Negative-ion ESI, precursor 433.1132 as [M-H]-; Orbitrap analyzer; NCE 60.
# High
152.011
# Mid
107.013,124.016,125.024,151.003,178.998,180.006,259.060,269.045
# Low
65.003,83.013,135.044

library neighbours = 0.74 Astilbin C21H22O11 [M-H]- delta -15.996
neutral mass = 434.1213
candidate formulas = C21H22O10 (-1.9 ppm), C17H19ClN8O4 (-3.0 ppm), C19H15FN10S (+4.3 ppm); 141 CHNOPSFCl formulas within 5 ppm
formula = C21H22O10
class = Flavonoids / Flavonoid glycosides
groups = ketone; phenol; alcohol; glycoside; benzene ring
name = Isoengeletin
smiles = CC1OC(OC2C(=O)c3c(O)cc(O)cc3OC2c2ccc(O)cc2)C(O)C(O)C1O
